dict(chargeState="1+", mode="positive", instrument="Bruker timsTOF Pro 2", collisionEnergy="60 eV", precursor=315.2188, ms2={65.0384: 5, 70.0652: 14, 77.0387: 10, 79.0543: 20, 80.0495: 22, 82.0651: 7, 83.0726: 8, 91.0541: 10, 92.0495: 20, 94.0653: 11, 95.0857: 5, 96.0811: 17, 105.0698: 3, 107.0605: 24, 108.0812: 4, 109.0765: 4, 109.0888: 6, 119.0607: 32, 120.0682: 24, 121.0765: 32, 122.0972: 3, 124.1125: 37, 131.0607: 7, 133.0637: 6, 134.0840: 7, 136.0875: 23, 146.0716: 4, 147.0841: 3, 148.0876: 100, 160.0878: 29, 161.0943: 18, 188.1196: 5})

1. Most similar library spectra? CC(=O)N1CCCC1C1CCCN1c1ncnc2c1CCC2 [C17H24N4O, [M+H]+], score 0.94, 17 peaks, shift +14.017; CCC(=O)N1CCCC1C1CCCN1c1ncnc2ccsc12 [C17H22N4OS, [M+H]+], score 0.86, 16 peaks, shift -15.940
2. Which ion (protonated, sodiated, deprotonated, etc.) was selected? [M+H]+
3. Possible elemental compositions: C15H27FN4O2 (-0.9 ppm), C10H28ClFN8 (+1.8 ppm), C18H26N4O (+2.7 ppm), C8H27FN10S (-3.1 ppm), C18H34S2 (+4.2 ppm); 13 CHNOPSFCl formulas within 10 ppm
4. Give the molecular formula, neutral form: C18H26N4O
5. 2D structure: CCC(=O)N1CCCC1C1CCCN1c1ncnc2c1CCC2
6. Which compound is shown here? 1-(1'-{5H,6H,7H-cyclopenta[d]pyrimidin-4-yl}-[2,2'-bipyrrolidin]-1-yl)propan-1-one
